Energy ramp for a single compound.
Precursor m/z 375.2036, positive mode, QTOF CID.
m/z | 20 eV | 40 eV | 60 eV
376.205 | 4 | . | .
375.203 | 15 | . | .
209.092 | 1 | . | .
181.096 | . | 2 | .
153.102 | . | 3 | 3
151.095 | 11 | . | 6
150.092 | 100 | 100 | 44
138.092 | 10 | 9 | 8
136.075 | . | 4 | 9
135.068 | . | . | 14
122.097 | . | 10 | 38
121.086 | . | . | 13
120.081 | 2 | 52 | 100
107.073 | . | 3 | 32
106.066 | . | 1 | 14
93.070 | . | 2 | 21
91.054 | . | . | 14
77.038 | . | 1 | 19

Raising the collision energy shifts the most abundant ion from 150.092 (C9H12NO+) to 120.081 (C8H10N+).
- which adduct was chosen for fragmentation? [M+H]+
- Assigned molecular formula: C19H26N4O4
- Top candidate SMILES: N(Cc1c(C)cc(C)nc1OC)C(=O)CN1C(=O)NC2(CCCCC2)C1=O
- Any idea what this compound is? 2-{2,4-dioxo-1,3-diazaspiro[4.5]decan-3-yl}-N-[(2-methoxy-4,6-dimethylpyridin-3-yl)methyl]acetamide
